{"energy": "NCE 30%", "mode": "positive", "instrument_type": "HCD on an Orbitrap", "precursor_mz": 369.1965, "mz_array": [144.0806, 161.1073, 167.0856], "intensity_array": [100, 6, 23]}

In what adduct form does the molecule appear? [M+H]+
What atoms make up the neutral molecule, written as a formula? C25H24N2O
Connectivity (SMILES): O=C(CC(c1ccccc1)c1ccccc1)NCCc1c[nH]c2ccccc12
